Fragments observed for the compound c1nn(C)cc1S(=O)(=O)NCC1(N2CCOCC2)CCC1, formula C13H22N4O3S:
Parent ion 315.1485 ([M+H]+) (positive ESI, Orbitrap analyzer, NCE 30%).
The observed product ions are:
mz:315.1483 int:45 C13H23N4O3S+
mz:228.0801 int:14 C9H14N3O2S+
mz:162.0330 int:5 C4H8N3O2S+
mz:154.1225 int:21 C9H16NO+
mz:145.0065 int:100 C4H5N2O2S+
mz:126.0912 int:6 C7H12NO+
mz:88.0755 int:38 C4H10NO+
mz:83.0602 int:5 C4H7N2+
